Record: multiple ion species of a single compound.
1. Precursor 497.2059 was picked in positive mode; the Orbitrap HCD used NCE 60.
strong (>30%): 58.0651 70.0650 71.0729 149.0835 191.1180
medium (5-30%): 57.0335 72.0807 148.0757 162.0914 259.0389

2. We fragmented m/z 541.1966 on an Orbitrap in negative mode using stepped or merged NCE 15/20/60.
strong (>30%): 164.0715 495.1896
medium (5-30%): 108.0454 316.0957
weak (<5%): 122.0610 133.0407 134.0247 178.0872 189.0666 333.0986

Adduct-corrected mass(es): 496.1986 from 497.2059 as [M+H]+, 496.1984 from 541.1966 as [M+HCOO]-.
{"formula": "C25H29ClN6O3", "fragments": "from the [M+H]+ precursor, 191.1180 C11H15N2O+; 72.0807 C4H10N+; 71.0729 C4H9N+; 70.0650 C4H8N+; 58.0651 C3H8N+", "smiles": "CCC(=O)Nc1cccc(Oc2nc(Nc3ccc(N4CCN(C)CC4)cc3OC)ncc2Cl)c1"}
